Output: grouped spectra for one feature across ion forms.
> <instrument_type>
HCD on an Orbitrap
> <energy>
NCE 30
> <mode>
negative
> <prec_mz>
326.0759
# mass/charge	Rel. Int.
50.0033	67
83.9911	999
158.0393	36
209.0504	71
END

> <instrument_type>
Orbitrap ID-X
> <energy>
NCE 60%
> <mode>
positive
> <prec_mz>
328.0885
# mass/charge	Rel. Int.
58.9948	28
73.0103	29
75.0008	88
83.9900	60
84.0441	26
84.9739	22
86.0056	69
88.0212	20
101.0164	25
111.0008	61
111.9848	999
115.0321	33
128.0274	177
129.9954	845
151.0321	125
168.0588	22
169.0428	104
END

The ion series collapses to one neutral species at 327.0832 from 326.0759 as [M-H]-; 327.0812 from 328.0885 as [M+H]+.
- Predicted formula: C12H17N5O2S2
- MS2 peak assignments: from the [M+H]+ precursor, 169.0428 C7H9N2OS+, 151.0321 C7H7N2S+, 128.0274 C4H6N3S+, 111.9848 C4H2NOS+, 86.0056 C3H4NS+
- Write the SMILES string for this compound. COCCc1nsc(NC(C)CNC(=O)c2ccsn2)n1
